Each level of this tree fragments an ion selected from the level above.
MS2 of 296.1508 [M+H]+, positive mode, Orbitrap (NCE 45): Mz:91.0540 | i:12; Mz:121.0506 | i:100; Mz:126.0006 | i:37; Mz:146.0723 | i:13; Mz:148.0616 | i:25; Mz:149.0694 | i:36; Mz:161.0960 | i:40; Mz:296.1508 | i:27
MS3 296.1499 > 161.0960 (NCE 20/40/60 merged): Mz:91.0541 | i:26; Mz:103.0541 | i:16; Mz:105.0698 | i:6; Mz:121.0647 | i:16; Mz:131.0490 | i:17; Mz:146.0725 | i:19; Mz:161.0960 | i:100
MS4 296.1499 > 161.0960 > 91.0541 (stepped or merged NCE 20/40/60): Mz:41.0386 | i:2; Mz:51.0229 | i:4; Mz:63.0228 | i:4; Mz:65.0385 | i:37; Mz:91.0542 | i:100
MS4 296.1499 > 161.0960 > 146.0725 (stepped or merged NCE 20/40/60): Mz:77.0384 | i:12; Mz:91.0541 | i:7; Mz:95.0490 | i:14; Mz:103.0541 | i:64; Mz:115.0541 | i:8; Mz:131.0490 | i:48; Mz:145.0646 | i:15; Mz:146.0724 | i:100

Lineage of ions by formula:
C16H18N5O+ -(C5H5N5)-> C11H13O+ -(C4H6O)-> C7H7+
C16H18N5O+ -(C5H5N5)-> C11H13O+ -(CH3)-> C10H10O+
Formula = C16H17N5O
Smiles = COc1ccc(C2CCCN2c2ccc3nncn3n2)cc1
